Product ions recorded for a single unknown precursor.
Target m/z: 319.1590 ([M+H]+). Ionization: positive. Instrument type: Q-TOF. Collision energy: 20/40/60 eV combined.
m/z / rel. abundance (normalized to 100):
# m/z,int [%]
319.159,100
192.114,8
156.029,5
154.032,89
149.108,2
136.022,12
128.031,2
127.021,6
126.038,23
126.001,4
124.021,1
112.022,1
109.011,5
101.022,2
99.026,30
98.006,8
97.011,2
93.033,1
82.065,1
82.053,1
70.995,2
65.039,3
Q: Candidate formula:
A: C16H22N4OS
Q: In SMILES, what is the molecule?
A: CC(C)c1ncsc1C(=O)N1CCC(Cc2ncc[nH]2)CC1
Q: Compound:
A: 4-[(1H-imidazol-2-yl)methyl]-1-[4-(propan-2-yl)-1,3-thiazole-5-carbonyl]piperidine
